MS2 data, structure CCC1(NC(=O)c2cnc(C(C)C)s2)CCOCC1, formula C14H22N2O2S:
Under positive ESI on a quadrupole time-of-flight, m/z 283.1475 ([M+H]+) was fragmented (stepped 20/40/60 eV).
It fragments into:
Tall | 113.0302, 128.0538, 171.0596, 283.1482
Medium | 112.0224, 155.0281, 156.0357
Short | 86.0071
Ion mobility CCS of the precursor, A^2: 173.5
